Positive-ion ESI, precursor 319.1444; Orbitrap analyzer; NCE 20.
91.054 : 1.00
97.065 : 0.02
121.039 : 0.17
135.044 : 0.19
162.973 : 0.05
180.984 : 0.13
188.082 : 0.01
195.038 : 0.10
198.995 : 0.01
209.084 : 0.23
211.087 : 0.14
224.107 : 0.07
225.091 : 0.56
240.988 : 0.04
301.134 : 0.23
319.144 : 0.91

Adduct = [M+H]+
Neutral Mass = 318.1368
Candidate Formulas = C20H18N2O2 (+0.9 ppm), C13H18N8S (-1.2 ppm), C12H22N4O4S (+3.0 ppm); 23 CHNOPSFCl formulas within 5 ppm
Formula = C20H18N2O2
Fragments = 301.134 C20H17N2O+, 225.091 C15H13O2+, 224.107 C15H14NO+, 211.087 C13H11N2O+, 209.084 C14H11NO+, 135.044 C8H7O2+, 121.039 C6H5N2O+, 91.054 C7H7+
Smiles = COc1cccc(C(=O)N(Cc2ccccc2)c2ccccn2)c1
